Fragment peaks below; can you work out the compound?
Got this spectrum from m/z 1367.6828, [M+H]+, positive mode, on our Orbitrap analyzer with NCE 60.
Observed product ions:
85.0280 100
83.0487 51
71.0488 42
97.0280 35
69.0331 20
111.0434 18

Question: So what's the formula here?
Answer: C65H106O30
Question: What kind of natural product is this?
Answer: Terpenoids; Triterpenoids; Oleanane triterpenoids
Question: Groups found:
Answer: ester; alcohol; glycoside
Question: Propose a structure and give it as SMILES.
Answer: C1(OC2OC(C)C(O)C(O)C2O)C(OC2CCC3(C)C(CCC4(C)C3CC=C3C5CC(C)(C)CCC5(C(=O)OC5OC(COC6OC(CO)C(OC7OC(C)C(O)C(O)C7O)C(O)C6O)C(O)C(O)C5O)CCC34C)C2(C)C)OCC(OC2OC(CO)C(O)C(O)C2O)C1O
Question: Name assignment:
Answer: Hederacolchiside E
